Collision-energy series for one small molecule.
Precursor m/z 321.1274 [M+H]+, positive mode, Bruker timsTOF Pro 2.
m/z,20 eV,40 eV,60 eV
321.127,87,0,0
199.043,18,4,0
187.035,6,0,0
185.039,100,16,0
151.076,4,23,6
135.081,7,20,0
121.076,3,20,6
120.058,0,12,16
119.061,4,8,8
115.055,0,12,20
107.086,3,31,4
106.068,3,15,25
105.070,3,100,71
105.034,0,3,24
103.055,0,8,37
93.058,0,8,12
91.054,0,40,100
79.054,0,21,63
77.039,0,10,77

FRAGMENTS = 199.043 C9H11O3S+; 135.081 C9H11O+; 121.076 C7H9N2+; 120.058 C8H8O+; 115.055 C9H7+; 107.086 C8H11+; 105.070 C8H9+; 103.055 C8H7+
FORMULA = C16H20N2O3S
SMILES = N(CCc1ccccn1)S(=O)(=O)c1ccc(OC)c(C)c1C
